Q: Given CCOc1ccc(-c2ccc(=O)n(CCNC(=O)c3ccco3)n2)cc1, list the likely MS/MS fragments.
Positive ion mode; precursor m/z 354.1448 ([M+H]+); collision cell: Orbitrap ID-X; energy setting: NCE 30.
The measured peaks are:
strong (>30%): 138.055 [C7H8NO2+] 243.113 [C14H15N2O2+]
medium (5-30%): 217.097 [C12H13N2O2+]
weak (<5%): 95.013 [C5H3O2+] 286.119 [C15H16N3O3+]
